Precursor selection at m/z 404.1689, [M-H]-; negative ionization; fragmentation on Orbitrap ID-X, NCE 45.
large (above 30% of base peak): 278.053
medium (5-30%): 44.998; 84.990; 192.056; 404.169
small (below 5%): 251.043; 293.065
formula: C20H22F3N5O
class: Azoles / Imidazoles
smiles: c1cc2ncc(-c3cccc(OC(F)(F)F)c3)n2nc1NCC1CCN(C)CC1
